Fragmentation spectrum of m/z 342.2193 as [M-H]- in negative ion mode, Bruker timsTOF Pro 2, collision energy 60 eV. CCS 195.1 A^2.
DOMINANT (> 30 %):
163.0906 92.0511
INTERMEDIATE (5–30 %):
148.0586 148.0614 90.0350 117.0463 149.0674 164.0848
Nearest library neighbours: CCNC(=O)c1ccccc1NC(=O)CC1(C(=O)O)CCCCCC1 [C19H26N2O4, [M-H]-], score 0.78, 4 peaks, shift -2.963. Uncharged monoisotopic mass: 343.2260. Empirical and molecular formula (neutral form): C20H29N3O2. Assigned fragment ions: 164.0848 C8H10N3O-, 117.0463 C7H5N2-, 92.0511 C6H6N-, 90.0350 C6H4N-. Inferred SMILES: C1(NC(=O)c2ccc(C(=O)N(C)C)nc2C)CC2CCC1(C)C2(C)C. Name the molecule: N2,N2,6-trimethyl-N5-{1,7,7-trimethylbicyclo[2.2.1]heptan-2-yl}pyridine-2,5-dicarboxamide.
